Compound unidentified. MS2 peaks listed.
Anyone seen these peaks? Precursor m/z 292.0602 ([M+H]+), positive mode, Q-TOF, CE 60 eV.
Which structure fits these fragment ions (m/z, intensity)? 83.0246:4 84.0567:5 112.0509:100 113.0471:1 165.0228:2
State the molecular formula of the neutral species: C12H10ClN5O2. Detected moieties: amide, nitrile, benzene ring, aryl chloride. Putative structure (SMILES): c1(Cl)cc(NC(=O)Cn2cnn(C)c2=O)ccc1C#N.
